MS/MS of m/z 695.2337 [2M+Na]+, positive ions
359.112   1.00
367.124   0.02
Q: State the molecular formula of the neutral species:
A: C18H16N4O3
Q: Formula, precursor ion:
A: C36H32N8NaO6+
Q: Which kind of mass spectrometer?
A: Bruker timsTOF Pro 2
Q: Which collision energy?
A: stepped 20/40/60 eV
Q: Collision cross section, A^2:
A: 260.6
